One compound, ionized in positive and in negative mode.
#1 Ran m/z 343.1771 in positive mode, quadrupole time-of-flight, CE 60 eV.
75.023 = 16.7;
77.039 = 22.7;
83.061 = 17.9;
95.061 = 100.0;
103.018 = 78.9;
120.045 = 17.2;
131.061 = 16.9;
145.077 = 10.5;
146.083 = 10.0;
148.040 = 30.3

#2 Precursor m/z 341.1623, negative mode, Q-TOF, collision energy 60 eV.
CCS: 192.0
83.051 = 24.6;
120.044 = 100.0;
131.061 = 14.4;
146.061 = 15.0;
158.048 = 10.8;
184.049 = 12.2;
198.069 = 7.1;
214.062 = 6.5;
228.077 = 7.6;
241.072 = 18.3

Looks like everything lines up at 342.1698 from 343.1771 as [M+H]+, 342.1696 from 341.1623 as [M-H]- neutral.
Formula	C18H22N4O3
Fragments	from the [M+H]+ precursor, 148.040 C8H6NO2+; 103.018 C7H3O+; 95.061 C5H7N2+; 83.061 C4H7N2+; 77.039 C6H5+
Smiles	Cn1cc(C(NC(=O)c2ccc(C(N)=O)cc2)C2(CO)CCC2)cn1
Name	N1-{[1-(hydroxymethyl)cyclobutyl](1-methyl-1H-pyrazol-4-yl)methyl}benzene-1,4-dicarboxamide
